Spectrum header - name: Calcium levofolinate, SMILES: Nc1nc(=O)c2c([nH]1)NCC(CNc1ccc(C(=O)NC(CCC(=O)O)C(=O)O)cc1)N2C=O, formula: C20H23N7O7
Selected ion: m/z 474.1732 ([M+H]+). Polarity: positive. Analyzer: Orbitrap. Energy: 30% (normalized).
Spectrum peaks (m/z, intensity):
mass/charge  Height
166.072  46
208.083  58
299.125  99
317.136  34
327.120  999
345.130  34
